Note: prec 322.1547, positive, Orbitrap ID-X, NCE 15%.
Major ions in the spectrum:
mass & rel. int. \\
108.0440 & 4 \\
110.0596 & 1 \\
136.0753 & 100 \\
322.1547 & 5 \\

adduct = [M+H]+
candidate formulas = C19H19N3O2 (-0.9 ppm), C13H24ClF4NO (-2.6 ppm), C16H20FN3O3 (-4.5 ppm); 17 CHNOPSFCl formulas within 5 ppm
formula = C19H19N3O2
precursor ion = C19H20N3O2+
smiles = CCOc1ncccc1CN(C)C(=O)c1ccc2ccccc2n1
name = N-[(2-ETHOXYPYRIDIN-3-YL)METHYL]-N-METHYLQUINOLINE-2-CARBOXAMIDE
